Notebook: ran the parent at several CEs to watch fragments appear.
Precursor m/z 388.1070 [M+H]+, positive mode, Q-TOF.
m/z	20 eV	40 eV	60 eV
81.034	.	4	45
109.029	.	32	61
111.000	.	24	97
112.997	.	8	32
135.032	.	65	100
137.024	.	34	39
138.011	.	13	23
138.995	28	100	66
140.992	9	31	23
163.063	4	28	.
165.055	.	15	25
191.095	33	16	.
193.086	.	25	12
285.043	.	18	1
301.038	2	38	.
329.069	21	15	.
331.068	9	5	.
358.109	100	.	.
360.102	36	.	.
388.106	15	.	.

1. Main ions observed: 138.995 C7H4ClO+; 138.011 C7H5ClN+; 111.000 C6H4Cl+
2. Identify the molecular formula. C19H18ClN3O4
3. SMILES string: CCOc1ccc(-c2nonc2NC(=O)c2ccc(Cl)cc2)cc1OCC
